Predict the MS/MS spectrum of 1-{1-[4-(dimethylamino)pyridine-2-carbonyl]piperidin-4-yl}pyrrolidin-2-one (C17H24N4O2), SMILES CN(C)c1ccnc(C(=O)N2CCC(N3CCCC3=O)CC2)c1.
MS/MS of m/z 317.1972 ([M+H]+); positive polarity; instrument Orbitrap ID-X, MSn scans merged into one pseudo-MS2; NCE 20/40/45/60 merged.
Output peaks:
mass = 79.0416 | y = 7
mass = 94.0650 | y = 5
mass = 106.0524 | y = 5
mass = 139.0864 | y = 100
mass = 167.0815 | y = 8
mass = 178.0976 | y = 8
mass = 232.1446 | y = 9
mass = 317.1970 | y = 90
